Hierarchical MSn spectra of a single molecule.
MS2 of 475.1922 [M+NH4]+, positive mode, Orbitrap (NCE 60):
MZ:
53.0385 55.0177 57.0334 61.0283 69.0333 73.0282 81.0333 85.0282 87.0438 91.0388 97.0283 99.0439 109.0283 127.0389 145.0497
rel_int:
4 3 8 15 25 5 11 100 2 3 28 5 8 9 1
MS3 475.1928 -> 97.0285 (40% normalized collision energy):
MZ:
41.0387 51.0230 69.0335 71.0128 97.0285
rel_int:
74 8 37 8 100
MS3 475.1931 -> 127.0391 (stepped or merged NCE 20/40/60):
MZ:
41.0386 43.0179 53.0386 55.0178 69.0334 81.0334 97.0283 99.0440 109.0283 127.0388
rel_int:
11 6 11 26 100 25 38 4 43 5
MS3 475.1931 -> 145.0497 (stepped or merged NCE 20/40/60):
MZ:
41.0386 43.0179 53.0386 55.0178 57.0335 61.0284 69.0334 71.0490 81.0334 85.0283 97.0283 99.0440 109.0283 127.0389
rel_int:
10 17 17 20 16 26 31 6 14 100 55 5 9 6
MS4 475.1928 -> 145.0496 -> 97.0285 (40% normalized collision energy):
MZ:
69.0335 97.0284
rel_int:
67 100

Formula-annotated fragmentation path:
C20H31N2O11+ -(C15H26N2O9)-> C5H5O2+
C20H31N2O11+ -(C14H24N2O8)-> C6H7O3+
C20H31N2O11+ -(C14H22N2O7)-> C6H9O4+ -(CH4O2)-> C5H5O2+
1. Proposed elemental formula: C20H27NO11
2. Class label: Organooxygen compounds / Carbohydrates and carbohydrate conjugates
3. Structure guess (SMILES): C1(O)C(O)C(COC2OC(CO)C(O)C(O)C2O)OC(OC(C#N)c2ccccc2)C1O
